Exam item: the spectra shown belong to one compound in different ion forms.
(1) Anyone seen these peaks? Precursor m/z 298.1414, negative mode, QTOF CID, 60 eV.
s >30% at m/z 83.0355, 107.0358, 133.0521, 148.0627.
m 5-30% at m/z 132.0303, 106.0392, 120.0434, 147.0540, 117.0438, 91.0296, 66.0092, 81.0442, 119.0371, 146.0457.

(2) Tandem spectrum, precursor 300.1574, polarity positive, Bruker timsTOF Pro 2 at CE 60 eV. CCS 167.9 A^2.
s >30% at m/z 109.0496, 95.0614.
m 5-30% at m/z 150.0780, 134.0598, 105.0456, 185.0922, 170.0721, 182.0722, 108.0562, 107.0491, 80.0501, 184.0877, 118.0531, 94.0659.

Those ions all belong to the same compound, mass 299.1487 from 298.1414 as [M-H]-, 299.1501 from 300.1574 as [M+H]+.
Q: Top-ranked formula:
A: C14H17N7O
Q: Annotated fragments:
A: from the [M+H]+ precursor, 150.0780 C6H8N5+; 134.0598 C8H8NO+; 108.0562 C5H6N3+; 105.0456 C6H5N2+; 95.0614 C5H7N2+
Q: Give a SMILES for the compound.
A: C1COC(c2ccnn2C)C1Nc1cc(C)nc2ncnn12
Q: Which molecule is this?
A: 5-methyl-N-[(2S,3S)-2-(1-methyl-1H-pyrazol-5-yl)oxolan-3-yl]-[1,2,4]triazolo[1,5-a]pyrimidin-7-amine
